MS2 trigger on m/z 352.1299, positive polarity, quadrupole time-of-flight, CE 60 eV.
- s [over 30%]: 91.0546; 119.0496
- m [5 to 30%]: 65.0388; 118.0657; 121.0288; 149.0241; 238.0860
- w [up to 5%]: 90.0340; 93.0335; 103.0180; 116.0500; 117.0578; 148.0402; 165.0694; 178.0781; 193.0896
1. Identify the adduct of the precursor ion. [M+H]+
2. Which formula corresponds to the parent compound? C19H17N3O4
3. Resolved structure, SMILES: Cc1ccccc1-c1nnc(-c2ccc(C(=O)OC(C)C(N)=O)cc2)o1
